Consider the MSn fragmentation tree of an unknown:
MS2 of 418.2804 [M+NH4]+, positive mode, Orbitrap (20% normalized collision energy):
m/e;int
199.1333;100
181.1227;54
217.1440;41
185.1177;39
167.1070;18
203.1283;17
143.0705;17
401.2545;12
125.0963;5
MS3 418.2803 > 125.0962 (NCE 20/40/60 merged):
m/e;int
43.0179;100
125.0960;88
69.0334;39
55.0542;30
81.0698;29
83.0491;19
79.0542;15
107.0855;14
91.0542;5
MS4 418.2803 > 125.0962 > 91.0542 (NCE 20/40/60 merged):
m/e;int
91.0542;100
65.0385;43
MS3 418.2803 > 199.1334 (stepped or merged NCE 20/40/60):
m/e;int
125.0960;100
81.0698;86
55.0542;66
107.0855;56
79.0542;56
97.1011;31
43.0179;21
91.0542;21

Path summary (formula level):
C21H40NO7+ -(C13H27NO6)-> C8H13O+ -(CH6O)-> C7H7+
C21H40NO7+ -(C10H21NO4)-> C11H19O3+
{"formula": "C21H36O7", "np_class": "Polyketides; Polyethers", "smiles": "CCC(O)CC1CCC(C(C)C(=O)OC(C)CC2CCC(C(C)C(=O)O)O2)O1", "name": "Bonactin"}
